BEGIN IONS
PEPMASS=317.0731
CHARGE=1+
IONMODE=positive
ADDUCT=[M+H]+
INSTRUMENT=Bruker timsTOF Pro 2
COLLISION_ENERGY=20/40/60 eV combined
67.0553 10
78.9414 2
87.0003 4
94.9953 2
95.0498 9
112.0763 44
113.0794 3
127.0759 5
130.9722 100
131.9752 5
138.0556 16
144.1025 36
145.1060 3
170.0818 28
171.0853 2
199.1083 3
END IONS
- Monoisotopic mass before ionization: 316.0648
- What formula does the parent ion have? C13H18ClN2O3S+
- Base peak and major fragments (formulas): 170.0818 C8H12NO3+, 144.1025 C7H14NO2+, 138.0556 C7H8NO2+, 130.9722 C5H4ClS+, 112.0763 C6H10NO+
- Give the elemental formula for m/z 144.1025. C7H14NO2+
- Lost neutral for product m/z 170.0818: C5H6ClNS
- Best-fit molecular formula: C13H17ClN2O3S
- Total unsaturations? 6
- Detected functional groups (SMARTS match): ester, methoxy, urea, thiophene, aryl chloride
- What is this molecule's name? methyl (1S,3R)-3-({[(5-chlorothiophen-2-yl)methyl]carbamoyl}amino)cyclopentane-1-carboxylate
- Elucidated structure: c1cc(CNC(=O)NC2CCC(C(=O)OC)C2)sc1Cl
